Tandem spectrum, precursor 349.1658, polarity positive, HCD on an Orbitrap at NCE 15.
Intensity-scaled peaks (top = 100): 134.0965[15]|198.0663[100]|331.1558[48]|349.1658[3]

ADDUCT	[M+H]+
CANDIDATE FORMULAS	C20H20N4O2 (-0.3 ppm), C17H29FO2S2 (-2.2 ppm), C11H26ClFN4O5 (+2.7 ppm), C13H26F2O8 (-3.0 ppm); 31 CHNOPSFCl formulas within 5 ppm
FORMULA	C20H20N4O2
GROUPS	amide, alcohol, aniline nitrogen, benzene ring, pyrimidine
SMILES	CC(NC(=O)c1ccc(Nc2ncccn2)cc1)C(O)c1ccccc1
